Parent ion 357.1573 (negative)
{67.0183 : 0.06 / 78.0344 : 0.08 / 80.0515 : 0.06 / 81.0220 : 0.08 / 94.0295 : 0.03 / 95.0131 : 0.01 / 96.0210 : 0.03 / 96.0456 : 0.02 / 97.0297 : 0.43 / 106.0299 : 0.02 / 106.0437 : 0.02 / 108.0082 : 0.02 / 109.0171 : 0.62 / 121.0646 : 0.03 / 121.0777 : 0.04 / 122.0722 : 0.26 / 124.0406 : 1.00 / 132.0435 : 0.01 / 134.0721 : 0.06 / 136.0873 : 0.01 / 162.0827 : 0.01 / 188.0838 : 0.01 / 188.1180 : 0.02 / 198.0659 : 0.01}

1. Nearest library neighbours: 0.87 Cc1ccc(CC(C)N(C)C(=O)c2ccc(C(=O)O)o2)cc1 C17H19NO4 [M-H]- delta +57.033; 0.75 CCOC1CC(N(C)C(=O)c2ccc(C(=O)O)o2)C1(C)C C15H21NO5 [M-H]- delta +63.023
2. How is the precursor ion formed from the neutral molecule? [M-H]-
3. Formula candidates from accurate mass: C18H22N4O4 (+1.3 ppm), C13H23ClN8O2 (+3.7 ppm), C9H21F3N10S (+6.2 ppm); 67 CHNOPSFCl formulas within 10 ppm
4. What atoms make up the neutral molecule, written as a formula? C18H22N4O4
5. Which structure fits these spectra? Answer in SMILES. Cc1cc(N2CCC(N(C)C(=O)c3ccc(C(=O)O)o3)CC2)nc(C)n1
6. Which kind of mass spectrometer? Bruker timsTOF Pro 2
7. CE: 60 eV
8. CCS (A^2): 195.8
